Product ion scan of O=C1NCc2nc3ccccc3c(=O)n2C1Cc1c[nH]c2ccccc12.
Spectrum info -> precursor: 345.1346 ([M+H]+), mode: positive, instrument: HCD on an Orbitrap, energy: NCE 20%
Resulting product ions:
Major, 30-100%: 345.1346 [C20H17N4O2+],216.0770 [C11H10N3O2+],130.0651 [C9H8N+]. Moderate, 5-30%: 214.0614 [C11H8N3O2+],170.0603 [C11H8NO+]. Minor, 0-5%: 228.0768 [C12H10N3O2+].
